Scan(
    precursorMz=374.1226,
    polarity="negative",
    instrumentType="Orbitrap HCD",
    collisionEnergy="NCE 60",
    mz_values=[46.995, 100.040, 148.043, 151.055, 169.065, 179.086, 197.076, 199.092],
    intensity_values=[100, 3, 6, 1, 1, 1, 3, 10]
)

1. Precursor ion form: [M-H]-
2. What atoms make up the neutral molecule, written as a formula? C20H22FNO3S
3. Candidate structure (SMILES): CSCCC(NC(=O)C(C)c1ccc(-c2ccccc2)c(F)c1)C(=O)O
4. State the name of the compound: Flurbiprofen L-methionine
